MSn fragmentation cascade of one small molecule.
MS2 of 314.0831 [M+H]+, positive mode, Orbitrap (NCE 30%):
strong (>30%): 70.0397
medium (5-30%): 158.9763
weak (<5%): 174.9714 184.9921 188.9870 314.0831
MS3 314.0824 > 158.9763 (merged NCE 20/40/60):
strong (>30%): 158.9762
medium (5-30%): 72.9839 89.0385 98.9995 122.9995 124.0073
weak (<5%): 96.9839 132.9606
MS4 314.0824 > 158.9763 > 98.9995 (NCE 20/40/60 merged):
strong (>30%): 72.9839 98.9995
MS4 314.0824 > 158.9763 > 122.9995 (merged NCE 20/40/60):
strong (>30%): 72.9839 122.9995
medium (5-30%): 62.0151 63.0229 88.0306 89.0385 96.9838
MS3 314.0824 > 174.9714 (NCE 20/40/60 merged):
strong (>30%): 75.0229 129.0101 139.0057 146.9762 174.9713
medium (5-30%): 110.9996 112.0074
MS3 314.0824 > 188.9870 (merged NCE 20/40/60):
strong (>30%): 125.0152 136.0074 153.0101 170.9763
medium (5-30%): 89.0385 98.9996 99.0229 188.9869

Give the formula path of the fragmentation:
C14H18Cl2N3O+ -(C7H13N3O)-> C7H5Cl2+ -(C2HCl)-> C5H4Cl+
C14H18Cl2N3O+ -(C7H13N3O)-> C7H5Cl2+ -(ClH)-> C7H4Cl+
C14H18Cl2N3O+ -(C7H13N3)-> C7H5Cl2O+
C14H18Cl2N3O+ -(C6H11N3)-> C8H7Cl2O+
- Based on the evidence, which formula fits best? C14H17Cl2N3O
- Which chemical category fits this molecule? Benzene and substituted derivatives / Halobenzenes
- Can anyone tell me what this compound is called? Hexaconazole
- Proposed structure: CCCCC(O)(Cn1cncn1)c1ccc(Cl)cc1Cl
